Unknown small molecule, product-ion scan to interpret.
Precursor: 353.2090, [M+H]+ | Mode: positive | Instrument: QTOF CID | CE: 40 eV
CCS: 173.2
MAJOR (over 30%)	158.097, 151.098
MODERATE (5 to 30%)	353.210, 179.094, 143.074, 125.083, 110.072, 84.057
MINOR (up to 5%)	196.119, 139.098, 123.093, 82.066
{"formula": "C19H24N6O", "smiles": "Cc1cccc2[nH]cc(CCNC(=O)C3Cn4c(C)nnc4CN3C)c12"}
